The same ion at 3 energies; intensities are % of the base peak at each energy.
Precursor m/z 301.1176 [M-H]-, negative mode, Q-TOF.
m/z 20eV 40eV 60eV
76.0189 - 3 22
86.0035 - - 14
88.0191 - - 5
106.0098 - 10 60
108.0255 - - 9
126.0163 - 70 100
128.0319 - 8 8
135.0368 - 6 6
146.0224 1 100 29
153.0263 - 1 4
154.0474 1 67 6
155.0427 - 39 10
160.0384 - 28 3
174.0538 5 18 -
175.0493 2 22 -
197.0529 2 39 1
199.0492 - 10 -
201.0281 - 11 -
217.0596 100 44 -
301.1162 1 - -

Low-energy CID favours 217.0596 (C9H8F3N2O-), whereas high-energy CID favours 126.0163 (C6H2F2N-).
1. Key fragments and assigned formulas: 217.0596 C9H8F3N2O-; 201.0281 C8H4F3N2O-; 197.0529 C9H7F2N2O-; 175.0493 C7H6F3N2-; 160.0384 C7H5F3N-; 155.0427 C7H5F2N2-; 146.0224 C6H3F3N-; 126.0163 C6H2F2N-
2. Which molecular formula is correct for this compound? C14H17F3N2O2
3. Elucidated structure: O=C(CC1(O)CCCC1)NCc1cccc(C(F)(F)F)n1
4. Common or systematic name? 2-(1-hydroxycyclopentyl)-N-{[6-(trifluoromethyl)pyridin-2-yl]methyl}acetamide
